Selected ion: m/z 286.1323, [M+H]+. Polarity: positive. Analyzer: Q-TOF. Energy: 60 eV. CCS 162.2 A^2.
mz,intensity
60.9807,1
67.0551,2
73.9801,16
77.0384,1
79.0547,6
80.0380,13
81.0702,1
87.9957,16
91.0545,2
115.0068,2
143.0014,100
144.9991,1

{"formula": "C13H20ClN3O2", "precursor_ion": "C13H21ClN3O2+", "fragments": "143.0014 C5H4ClN2O+, 80.0380 C4H4N2+, 79.0547 C6H7+", "rdbe": "5", "smiles": "Cn1ncc(Cl)c1C(=O)NCC1CCOC(C)(C)C1"}
